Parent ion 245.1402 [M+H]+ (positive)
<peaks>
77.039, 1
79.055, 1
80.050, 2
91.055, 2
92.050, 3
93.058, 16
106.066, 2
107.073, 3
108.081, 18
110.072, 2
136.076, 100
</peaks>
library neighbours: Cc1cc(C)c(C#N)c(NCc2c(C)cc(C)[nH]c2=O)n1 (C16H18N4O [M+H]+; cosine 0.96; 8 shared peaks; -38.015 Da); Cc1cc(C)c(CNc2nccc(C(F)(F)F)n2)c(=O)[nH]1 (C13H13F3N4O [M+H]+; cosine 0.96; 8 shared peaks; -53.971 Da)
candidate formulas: C13H16N4O (+2.1 ppm), C13H24S2 (+4.0 ppm), C11H21N2O2P (-4.7 ppm), C12H21ClN2O (-5.4 ppm), C8H16F4N4 (+7.4 ppm); 9 CHNOPSFCl formulas within 10 ppm
formula: C13H16N4O
precursor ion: C13H17N4O+
groups: pyridine; pyrimidine
smiles: c1(=O)[nH]c(C)cc(C)c1CNc1nccc(C)n1
instrument: Bruker timsTOF Pro 2
collision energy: stepped 20/40/60 eV
ccs: 153.9
